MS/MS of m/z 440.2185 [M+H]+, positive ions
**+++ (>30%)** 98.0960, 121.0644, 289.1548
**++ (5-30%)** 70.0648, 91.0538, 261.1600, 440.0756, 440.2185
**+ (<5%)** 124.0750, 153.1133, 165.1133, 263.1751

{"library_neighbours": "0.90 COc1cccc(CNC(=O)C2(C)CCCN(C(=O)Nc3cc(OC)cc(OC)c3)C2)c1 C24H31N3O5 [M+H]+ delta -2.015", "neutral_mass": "439.2107", "formula": "C24H29N3O5", "groups": "amide, methoxy, urea, benzene ring, piperidine", "smiles": "COc1cccc(CNC(=O)C2(C)CCCN(C(=O)Nc3ccc4c(c3)OCCO4)C2)c1", "name": "N1-(2,3-DIHYDRO-1,4-BENZODIOXIN-6-YL)-N3-[(3-METHOXYPHENYL)METHYL]-3-METHYLPIPERIDINE-1,3-DICARBOXAMIDE", "instrument": "Orbitrap ID-X", "collision_energy": "merged NCE 20/30/60"}
